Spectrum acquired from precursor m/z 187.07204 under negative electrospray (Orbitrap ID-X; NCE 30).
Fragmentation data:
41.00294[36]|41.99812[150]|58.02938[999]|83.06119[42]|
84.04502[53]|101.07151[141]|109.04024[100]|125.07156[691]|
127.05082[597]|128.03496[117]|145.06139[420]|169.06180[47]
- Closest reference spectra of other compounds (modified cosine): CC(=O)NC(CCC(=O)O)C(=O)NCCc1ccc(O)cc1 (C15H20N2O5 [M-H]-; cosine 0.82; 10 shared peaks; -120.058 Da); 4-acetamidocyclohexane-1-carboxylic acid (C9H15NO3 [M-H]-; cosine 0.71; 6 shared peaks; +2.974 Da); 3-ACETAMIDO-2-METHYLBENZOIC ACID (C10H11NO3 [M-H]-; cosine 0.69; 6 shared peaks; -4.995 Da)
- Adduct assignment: [M-H]-
- what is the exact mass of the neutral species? 188.0797
- Formula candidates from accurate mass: C7H12N2O4 (-2.1 ppm)
- Provide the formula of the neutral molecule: C7H12N2O4
- Loss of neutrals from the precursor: C2H2O (ketene) to 145.06139; C5H7NO3 (pyroglutamic acid) to 58.02938
- Any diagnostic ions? 41.99812 = cyanate
- Natural-product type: Amino acids and Peptides / Small peptides
- Which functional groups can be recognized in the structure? carboxylic acid; amide
- SMILES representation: N(C(C)=O)C(CCC(N)=O)C(=O)O
- Record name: N-Acetyl-L-glutamine
- What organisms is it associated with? Caenorhabditis elegans
